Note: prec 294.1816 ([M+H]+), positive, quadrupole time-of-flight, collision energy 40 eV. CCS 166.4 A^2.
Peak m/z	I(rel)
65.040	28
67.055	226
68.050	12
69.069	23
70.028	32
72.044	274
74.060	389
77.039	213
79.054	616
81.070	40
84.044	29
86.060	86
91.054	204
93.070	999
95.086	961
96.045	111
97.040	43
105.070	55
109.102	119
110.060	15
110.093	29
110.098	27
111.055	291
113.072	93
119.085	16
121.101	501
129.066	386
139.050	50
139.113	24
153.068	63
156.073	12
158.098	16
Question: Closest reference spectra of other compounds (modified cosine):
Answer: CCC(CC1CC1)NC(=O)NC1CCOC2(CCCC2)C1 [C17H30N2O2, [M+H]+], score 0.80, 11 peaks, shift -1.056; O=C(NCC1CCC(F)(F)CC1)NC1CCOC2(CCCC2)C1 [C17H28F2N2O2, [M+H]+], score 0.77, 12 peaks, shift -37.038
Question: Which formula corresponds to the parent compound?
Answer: C15H23N3O3
Question: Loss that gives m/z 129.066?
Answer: C10H15NO
Question: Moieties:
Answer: urea
Question: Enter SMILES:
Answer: Cc1noc(C)c1NC(=O)NC1CCOC2(CCCC2)C1
